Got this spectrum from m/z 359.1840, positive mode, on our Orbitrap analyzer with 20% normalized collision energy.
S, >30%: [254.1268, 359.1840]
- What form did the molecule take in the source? [M+Na]+
- Molecular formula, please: C20H24N4O
- Annotated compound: 2-ethyl-N-{1-[2-(pyridin-2-yl)ethyl]-1H-1,3-benzodiazol-2-yl}butanamide
- What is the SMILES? CCC(CC)C(=O)Nc1nc2ccccc2n1CCc1ccccn1
